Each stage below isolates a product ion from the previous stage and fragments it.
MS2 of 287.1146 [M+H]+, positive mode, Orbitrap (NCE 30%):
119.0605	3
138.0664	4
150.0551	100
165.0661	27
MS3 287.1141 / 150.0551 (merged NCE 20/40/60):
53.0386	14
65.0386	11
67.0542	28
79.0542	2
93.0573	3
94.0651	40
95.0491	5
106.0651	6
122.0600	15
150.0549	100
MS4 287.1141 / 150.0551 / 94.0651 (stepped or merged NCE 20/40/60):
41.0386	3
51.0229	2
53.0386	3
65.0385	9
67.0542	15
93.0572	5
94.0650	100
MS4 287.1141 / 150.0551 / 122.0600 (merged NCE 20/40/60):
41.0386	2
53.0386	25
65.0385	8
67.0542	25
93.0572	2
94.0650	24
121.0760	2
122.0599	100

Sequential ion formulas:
C14H15N4O3+, minus C6H7N3O gives C8H8NO2+, minus C2O2 gives C6H8N+
C14H15N4O3+, minus C6H7N3O gives C8H8NO2+, minus CO gives C7H8NO+
formula	C14H14N4O3
smiles	Cc1ncc(CO)c(C=NNC(=O)c2ccncc2)c1O
name	Pyridoxal isonicotinoyl hydrazone
